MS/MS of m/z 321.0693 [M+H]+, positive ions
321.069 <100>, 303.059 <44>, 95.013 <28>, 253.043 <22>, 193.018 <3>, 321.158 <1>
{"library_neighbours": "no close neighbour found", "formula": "C18H12N2O2S", "precursor_ion": "C18H13N2O2S+", "fragments": "303.059 C18H11N2OS+, 253.043 C14H9N2OS+, 95.013 C5H3O2+", "groups": "amide; benzene ring; furan; thiazole", "smiles": "O=C(Nc1ccccc1-c1nc2ccccc2s1)c1ccco1", "instrument": "Orbitrap ID-X", "collision_energy": "20% (normalized)"}
